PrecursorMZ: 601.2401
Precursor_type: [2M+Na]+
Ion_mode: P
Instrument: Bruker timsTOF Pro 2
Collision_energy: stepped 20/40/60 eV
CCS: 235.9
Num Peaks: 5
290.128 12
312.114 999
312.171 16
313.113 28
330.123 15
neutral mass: 289.1249
formula: C15H19N3OS
